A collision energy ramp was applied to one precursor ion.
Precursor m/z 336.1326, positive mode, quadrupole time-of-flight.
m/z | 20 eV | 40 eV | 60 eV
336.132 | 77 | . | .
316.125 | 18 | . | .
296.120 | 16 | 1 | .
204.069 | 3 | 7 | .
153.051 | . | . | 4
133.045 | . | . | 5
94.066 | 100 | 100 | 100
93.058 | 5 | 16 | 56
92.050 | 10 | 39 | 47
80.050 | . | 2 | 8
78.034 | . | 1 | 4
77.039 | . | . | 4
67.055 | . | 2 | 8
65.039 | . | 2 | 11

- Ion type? [M+H]+
- Top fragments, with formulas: 316.125 C17H16F2N3O+; 296.120 C17H15FN3O+; 94.066 C6H8N+; 93.058 C6H7N+; 92.050 C6H6N+
- What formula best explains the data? C17H16F3N3O
- Name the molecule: 4-[(pyridin-3-yl)methyl]-3-[2-(trifluoromethyl)phenyl]piperazin-2-one
- Elucidated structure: O=C1NCCN(Cc2cccnc2)C1c1ccccc1C(F)(F)F
